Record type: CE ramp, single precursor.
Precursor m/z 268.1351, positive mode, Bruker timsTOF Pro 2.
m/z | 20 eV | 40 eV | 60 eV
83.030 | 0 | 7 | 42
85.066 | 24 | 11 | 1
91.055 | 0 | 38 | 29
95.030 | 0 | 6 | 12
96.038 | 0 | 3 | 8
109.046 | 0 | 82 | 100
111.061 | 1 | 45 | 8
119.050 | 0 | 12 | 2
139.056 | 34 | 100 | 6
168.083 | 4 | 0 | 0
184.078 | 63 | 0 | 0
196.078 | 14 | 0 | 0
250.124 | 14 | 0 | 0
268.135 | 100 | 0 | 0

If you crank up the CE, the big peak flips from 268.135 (C14H19FNO3+) to 109.046 (C7H6F+).
ADDUCT: [M+H]+
FRAGMENTS: 250.124 C14H17FNO2+; 196.078 C10H11FNO2+; 184.078 C9H11FNO2+; 139.056 C8H8FO+; 111.061 C7H8F+; 109.046 C7H6F+; 95.030 C6H4F+; 85.066 C5H9O+
FORMULA: C14H18FNO3
NAME: 2-(2-fluoro-5-methylphenoxy)-N-[(oxolan-2-yl)methyl]acetamide
SMILES: Cc1ccc(F)c(OCC(=O)NCC2CCCO2)c1
